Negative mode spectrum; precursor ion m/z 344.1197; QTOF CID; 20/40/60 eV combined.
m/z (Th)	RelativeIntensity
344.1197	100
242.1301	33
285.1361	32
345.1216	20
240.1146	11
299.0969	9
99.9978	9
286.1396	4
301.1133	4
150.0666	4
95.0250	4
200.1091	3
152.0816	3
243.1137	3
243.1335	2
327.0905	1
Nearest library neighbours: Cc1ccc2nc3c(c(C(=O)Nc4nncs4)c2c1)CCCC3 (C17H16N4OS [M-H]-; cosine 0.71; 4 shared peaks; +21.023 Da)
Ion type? [M-H]-
Candidate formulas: C16H19N5O2S (+3.0 ppm), C9H22ClFN7O2P (+7.1 ppm), C12H23Cl2F2N5 (-8.3 ppm); 66 CHNOPSFCl formulas within 10 ppm
From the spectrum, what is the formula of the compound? C16H19N5O2S
Can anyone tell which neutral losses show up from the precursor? CHNO (isocyanic acid) to 301.1133, CH3NO (formamide (or NH3 + CO)) to 299.0969
Any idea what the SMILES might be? NC(=O)C(c1ccccc1)N1CCCC(C(=O)Nc2nncs2)C1
